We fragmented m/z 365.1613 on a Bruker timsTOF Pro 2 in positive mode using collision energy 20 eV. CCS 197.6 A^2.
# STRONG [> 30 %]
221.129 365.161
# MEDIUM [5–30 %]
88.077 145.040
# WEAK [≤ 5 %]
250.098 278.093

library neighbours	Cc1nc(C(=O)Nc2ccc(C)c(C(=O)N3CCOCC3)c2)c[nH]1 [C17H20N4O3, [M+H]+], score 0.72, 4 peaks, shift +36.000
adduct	[M+H]+
formula	C20H20N4O3
smiles	O=C(Nc1ccc(CC(=O)N2CCOCC2)cc1)c1n[nH]c2ccccc12
name	N-{4-[2-(morpholin-4-yl)-2-oxoethyl]phenyl}-1H-indazole-3-carboxamide
